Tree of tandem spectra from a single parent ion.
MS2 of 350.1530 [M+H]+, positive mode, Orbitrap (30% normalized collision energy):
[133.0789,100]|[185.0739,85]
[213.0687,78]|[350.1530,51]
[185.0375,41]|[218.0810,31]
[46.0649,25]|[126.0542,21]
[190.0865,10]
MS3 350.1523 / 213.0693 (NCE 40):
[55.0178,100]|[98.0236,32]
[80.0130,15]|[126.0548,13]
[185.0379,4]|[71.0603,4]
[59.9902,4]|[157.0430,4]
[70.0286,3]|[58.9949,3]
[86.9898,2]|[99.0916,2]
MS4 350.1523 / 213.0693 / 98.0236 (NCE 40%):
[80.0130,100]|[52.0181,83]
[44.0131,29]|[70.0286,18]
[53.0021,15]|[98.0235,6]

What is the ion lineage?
C17H24N3O3S+, minus C8H11NO gives C9H13N2O2S+, minus C5H9NS gives C4H4NO2+
Formula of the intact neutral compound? C17H23N3O3S
Candidate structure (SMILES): CCN=C1SC(C(=O)Nc2cccc(OCC)c2)CC(=O)N1CC
